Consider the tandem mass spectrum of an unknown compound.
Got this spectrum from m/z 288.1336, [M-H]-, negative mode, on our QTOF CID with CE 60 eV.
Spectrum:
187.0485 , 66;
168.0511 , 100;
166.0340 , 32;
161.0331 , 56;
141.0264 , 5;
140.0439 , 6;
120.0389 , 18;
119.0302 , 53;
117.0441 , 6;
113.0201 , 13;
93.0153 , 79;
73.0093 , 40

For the [M-H]- case the neutral comes to 288.1336 + 1.0073 = 289.1409 Da.
Filtering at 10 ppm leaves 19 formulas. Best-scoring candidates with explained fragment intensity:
C8H16FN9O2 -0.8 ppm, 74%
C13H18F3N3O +2.4 ppm, 100%
C13H21F2N3S -5.4 ppm, 74%
C16H17F2N3 +6.3 ppm, 74%
C8H21F2N5O2S +8.6 ppm, 83%
C13H18F3N3O (+2.4 ppm, RDBE 5) gives the best fit to the product ions.
Can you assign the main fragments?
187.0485 C8H6F3N2-, loss of C5H11NO
161.0331 C6H4F3N2-, loss of C7H13NO
141.0264 C6H3F2N2-, loss of C7H14FNO
117.0441 C7H5N2-, loss of C6H12F3NO
Substructures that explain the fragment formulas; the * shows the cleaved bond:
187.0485 *C1CCc2[nH]nc(C(F)(F)F)c2C1
117.0441 *c1n[nH]c2c1CC(*)CC2
Structure: CC(C)N(C)C(=O)C1CCc2[nH]nc(C(F)(F)F)c2C1 (C13H18F3N3O).
